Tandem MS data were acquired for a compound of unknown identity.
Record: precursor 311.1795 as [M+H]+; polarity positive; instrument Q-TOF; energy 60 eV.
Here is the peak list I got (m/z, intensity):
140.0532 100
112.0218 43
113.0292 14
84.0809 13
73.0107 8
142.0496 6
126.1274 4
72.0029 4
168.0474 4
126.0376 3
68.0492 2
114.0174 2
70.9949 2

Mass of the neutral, [M+H]+ basis: 311.1795 - 1.0073 = 310.1722 Da
24 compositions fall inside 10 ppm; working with C16H26N2O2S (+2.3 ppm; RDBE 5).
Key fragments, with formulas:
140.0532 C7H10NS+, loss of C9H17NO2
126.1274 C8H16N+, loss of C8H11NO2S
113.0292 C5H7NS+, loss of C11H20NO2
112.0218 C5H6NS+, loss of C11H21NO2
84.0809 C5H10N+, loss of C11H17NO2S; tetrahydropyridinium (piperidine type)
The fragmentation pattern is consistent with Cc1csc(CCCC(=O)N2CCCCC2CC(C)O)n1, formula C16H26N2O2S.
